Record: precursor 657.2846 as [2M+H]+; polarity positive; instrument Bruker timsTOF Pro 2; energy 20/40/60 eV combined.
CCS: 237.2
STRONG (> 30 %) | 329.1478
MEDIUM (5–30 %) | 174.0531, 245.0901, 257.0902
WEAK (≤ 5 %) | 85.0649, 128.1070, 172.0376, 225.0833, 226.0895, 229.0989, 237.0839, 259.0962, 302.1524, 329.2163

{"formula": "C16H19F3N2O2", "smiles": "O=C1C(NC2CCOCC2)CCN1c1ccccc1C(F)(F)F", "name": "3-[(oxan-4-yl)amino]-1-[2-(trifluoromethyl)phenyl]pyrrolidin-2-one"}
